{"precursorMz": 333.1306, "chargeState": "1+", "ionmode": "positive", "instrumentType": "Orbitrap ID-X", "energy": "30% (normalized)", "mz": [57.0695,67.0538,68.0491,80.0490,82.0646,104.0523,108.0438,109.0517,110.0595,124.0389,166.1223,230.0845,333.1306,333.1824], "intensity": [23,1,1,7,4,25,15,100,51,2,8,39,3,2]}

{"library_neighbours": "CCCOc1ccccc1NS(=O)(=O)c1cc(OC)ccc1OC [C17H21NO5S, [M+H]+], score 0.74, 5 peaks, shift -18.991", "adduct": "[M+H]+", "neutral_mass": "332.1228", "formula": "C14H24N2O3S2", "fragments": "230.0845 C10H16NO3S+, 110.0595 C6H8NO+, 109.0517 C6H7NO+, 104.0523 C4H10NS+, 57.0695 C4H9+", "smiles": "CC(C)CS(=O)(=O)NCC(c1ccoc1)N1CCSCC1"}
